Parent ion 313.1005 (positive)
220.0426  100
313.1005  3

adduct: [M+H]+
neutral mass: 312.0932
candidate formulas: C17H16N2O2S (-0.1 ppm), C11H22Cl2N4S (-3.2 ppm), C14H17FN2O3S (-3.7 ppm), C10H13FN8OS (+4.9 ppm); 28 CHNOPSFCl formulas within 5 ppm
formula: C17H16N2O2S
fragments: 220.0426 C11H10NO2S+
smiles: O=C(CC1CSc2ccccc2NC1=O)Nc1ccccc1
instrument: Orbitrap ID-X
collision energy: NCE 15%
